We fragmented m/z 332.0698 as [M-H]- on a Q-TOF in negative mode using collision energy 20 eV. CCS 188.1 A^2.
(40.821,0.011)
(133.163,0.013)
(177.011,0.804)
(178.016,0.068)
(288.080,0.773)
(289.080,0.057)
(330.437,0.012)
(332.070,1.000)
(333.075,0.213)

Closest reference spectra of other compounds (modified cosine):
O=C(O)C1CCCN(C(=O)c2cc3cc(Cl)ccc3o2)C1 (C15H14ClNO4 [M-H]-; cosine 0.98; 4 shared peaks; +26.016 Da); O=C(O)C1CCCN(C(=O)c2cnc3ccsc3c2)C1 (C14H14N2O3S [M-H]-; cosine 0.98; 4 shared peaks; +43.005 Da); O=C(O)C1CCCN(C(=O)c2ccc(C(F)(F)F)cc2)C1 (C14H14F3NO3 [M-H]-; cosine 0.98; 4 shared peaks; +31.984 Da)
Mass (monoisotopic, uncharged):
333.0768
Formula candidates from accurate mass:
C17H16ClNO4 (+0.9 ppm), C16H8FN7O (-1.1 ppm), C12H17Cl2N5O2 (+3.4 ppm); 79 CHNOPSFCl formulas within 10 ppm
Neutral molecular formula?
C17H16ClNO4
Functional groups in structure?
carboxylic acid; amide; benzene ring; piperidine; furan; aryl chloride
Annotated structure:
O=C(O)C1CCCN(C(=O)c2ccc(-c3ccccc3Cl)o2)C1
